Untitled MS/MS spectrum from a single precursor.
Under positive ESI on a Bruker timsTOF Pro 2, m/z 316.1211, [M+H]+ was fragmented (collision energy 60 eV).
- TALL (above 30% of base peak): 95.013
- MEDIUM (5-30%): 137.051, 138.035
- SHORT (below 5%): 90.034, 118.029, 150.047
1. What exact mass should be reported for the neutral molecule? 315.1132
2. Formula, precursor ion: C15H15FN5O2+
3. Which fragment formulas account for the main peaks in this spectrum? 138.035 C7H5FNO+; 95.013 C5H3O2+
4. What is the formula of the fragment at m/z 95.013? C5H3O2+
5. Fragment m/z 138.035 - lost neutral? C8H10N4O
6. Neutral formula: C15H14FN5O2
7. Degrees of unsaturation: 11
8. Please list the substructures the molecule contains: amide, benzene ring, furan, aryl fluoride
9. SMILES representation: CC(C)n1nnnc1-c1ccc(NC(=O)c2ccoc2)cc1F
